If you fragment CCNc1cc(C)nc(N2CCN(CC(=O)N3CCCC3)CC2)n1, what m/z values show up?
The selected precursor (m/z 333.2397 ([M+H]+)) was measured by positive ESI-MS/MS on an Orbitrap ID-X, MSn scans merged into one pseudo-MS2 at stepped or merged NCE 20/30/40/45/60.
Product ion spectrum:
minor (<5%) at m/z 109.076 [C6H9N2+]; 108.055 [C5H6N3+]; 42.034 [C2H4N+]; 135.079 [C7H9N3+]; 94.065 [C6H8N+]; 43.029 [CH3N2+]; 164.106 [C8H12N4+]; 69.045 [C3H5N2+].
moderate (5-30%) at m/z 205.145 [C11H17N4+]; 153.113 [C7H13N4+]; 66.034 [C4H4N+]; 234.171 [C12H20N5+]; 333.240 [C17H29N6O+]; 83.060 [C4H7N2+]; 67.029 [C3H3N2+]; 177.113 [C9H13N4+]; 125.082.
major (>30%) at m/z 179.129 [C9H15N4+]; 151.098 [C7H11N4+].
